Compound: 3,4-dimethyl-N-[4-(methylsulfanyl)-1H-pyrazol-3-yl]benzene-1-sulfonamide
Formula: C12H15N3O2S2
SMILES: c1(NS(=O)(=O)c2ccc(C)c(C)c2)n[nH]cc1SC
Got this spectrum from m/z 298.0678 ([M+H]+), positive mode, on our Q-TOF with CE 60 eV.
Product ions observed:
Peak m/z | INTENSITY | Ion
:--- | :--- | :---
77.0389 | 10 | C6H5+
79.0545 | 6 | 
103.0544 | 7 | C8H7+
105.0703 | 6 | C8H9+
114.0124 | 100 | C3H4N3S+
129.0358 | 5 | C6H9OS+
